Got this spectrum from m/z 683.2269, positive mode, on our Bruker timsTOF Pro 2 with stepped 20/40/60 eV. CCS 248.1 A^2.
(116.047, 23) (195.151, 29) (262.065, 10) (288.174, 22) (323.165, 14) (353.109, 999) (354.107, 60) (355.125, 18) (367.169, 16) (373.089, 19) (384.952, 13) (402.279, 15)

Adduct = [2M+Na]+
Formula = C15H17F3N2O3
Precursor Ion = C30H34F6N4NaO6+
Rdbe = 7
Name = N-[1-(2-oxo-1,2,3,4-tetrahydroquinolin-6-yl)ethyl]-2-(2,2,2-trifluoroethoxy)acetamide
Smiles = CC(NC(=O)COCC(F)(F)F)c1ccc2c(c1)CCC(=O)N2
